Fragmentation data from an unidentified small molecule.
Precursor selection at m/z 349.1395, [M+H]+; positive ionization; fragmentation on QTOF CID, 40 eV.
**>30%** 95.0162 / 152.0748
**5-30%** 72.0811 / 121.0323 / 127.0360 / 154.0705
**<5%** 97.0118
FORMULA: C15H22F2N2O3S
RDBE: 5
SMILES: N(CC(C)c1ccc(F)c(F)c1)C(=O)N(C)C(C)CS(C)(=O)=O
